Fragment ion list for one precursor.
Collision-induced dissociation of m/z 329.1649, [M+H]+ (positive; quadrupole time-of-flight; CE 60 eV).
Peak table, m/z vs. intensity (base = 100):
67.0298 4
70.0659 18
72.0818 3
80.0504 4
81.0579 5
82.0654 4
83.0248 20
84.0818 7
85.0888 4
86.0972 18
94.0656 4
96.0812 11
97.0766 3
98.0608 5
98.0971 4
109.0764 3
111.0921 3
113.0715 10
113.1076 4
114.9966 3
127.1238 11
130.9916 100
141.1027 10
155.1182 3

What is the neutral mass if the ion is [M+H]+? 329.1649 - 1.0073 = 328.1576 Da.
Elemental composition C14H24N4O3S (+2.2 ppm, RDBE 5), picked from 41 formulas within 10 ppm.
How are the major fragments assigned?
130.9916 C3H3N2O2S+, loss of C11H22N2O
127.1238 C7H15N2+, loss of C7H10N2O3S
96.0812 C6H10N+, loss of C8H15N3O3S
86.0972 C5H12N+, loss of C9H13N3O3S
70.0659 C4H8N+, loss of C10H17N3O3S
Substructure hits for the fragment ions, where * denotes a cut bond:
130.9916 *n1cc(S(*)(=O)=O)cn1
86.0972 *C(C)C(C)N(*)C
The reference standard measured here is 1,3,5,6-tetramethyl-4-{[1-(propan-2-yl)-1H-pyrazol-4-yl]sulfonyl}piperazin-2-one, C14H24N4O3S, CC1C(C)N(S(=O)(=O)c2cnn(C(C)C)c2)C(C)C(=O)N1C.
